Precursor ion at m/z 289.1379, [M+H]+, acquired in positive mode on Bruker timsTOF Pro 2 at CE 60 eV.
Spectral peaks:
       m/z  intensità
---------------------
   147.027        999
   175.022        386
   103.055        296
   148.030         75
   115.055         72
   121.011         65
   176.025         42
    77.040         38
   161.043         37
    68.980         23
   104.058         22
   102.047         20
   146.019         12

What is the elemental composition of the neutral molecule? C16H20N2OS
Identify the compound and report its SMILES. Cc1cccc2cc(C(=O)NCC3CCN(C)C3)sc12
